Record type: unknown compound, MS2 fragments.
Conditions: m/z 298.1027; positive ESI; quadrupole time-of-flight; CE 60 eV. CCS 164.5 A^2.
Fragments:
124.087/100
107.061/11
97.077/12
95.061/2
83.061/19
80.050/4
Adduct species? [M+H]+
Assigned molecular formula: C13H16FN3O2S
What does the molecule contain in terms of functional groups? aniline nitrogen; sulfonamide; benzene ring; pyrazole; aryl fluoride
Give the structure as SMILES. Cc1ccc(S(=O)(=O)Nc2c(C)c(C)nn2C)cc1F
Any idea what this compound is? 3-fluoro-4-methyl-N-(1,3,4-trimethyl-1H-pyrazol-5-yl)benzene-1-sulfonamide
